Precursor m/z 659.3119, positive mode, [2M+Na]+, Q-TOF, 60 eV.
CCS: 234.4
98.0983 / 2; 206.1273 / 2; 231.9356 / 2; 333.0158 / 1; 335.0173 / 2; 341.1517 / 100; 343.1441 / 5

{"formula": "C14H26N2O4S", "smiles": "CC(C)C1OCCC1C(=O)N1CCCN(S(C)(=O)=O)CC1", "name": "1-methanesulfonyl-4-[2-(propan-2-yl)oxolane-3-carbonyl]-1,4-diazepane"}
